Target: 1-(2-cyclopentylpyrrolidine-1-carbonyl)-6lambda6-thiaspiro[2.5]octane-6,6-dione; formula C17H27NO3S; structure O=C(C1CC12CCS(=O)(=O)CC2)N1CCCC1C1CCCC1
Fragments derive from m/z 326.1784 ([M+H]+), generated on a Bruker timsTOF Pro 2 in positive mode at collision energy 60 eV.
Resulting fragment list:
91.054 100.0 (C7H7+)
93.070 76.8 (C7H9+)
77.039 74.0 (C6H5+)
81.070 44.6 (C6H9+)
79.054 13.3 (C6H7+)
140.144 10.9 (C9H18N+)
95.086 6.8 (C7H11+)
123.118 4.2 (C9H15+)
151.021 3.1
CCS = 177.8
